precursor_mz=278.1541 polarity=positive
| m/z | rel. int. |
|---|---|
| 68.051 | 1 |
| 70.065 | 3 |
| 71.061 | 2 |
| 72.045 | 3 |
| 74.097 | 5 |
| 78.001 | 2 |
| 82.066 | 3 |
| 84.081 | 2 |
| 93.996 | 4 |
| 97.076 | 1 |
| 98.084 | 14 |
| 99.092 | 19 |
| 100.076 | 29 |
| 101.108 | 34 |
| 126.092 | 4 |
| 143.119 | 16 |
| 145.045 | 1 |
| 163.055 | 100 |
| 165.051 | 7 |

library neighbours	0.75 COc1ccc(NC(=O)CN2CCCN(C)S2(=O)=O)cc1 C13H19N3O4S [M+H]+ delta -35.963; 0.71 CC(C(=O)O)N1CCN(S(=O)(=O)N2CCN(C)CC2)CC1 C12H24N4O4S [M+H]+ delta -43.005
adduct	[M+H]+
candidate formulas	C11H21ClFN5 (-0.5 ppm), C19H19NO (+0.6 ppm), C11H23N3O3S (+2.9 ppm), C13H24ClNO3 (+8.5 ppm); 13 CHNOPSFCl formulas within 10 ppm
formula	C11H23N3O3S
fragments	163.055 C5H11N2O2S+; 101.108 C5H13N2+; 100.076 C5H10NO+
smiles	CC(=O)N1CCCN(S(=O)(=O)N(C)C(C)C)CC1
instrument	Bruker timsTOF Pro 2
collision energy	40 eV
ccs	157.0
